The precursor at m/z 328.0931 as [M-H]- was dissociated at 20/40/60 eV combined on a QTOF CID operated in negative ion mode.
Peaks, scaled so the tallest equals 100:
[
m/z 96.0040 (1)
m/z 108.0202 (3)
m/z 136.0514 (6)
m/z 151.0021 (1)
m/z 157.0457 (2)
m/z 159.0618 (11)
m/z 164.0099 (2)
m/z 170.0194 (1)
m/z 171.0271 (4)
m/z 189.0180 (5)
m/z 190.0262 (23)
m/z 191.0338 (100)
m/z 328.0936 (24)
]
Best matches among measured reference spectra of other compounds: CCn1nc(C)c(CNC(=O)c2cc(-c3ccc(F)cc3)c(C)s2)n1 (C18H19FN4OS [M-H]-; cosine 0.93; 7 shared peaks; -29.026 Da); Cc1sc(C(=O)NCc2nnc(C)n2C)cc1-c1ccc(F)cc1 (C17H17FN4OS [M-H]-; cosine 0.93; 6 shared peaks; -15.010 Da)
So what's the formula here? C17H16FN3OS
Label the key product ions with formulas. 191.0338 C11H8FS-; 190.0262 C11H7FS-; 136.0514 C6H6N3O-
rdbe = 11
Give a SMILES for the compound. CCn1cc(NC(=O)c2cc(-c3ccc(F)cc3)c(C)s2)cn1
Identity: N-(1-ethyl-1H-pyrazol-4-yl)-4-(4-fluorophenyl)-5-methylthiophene-2-carboxamide
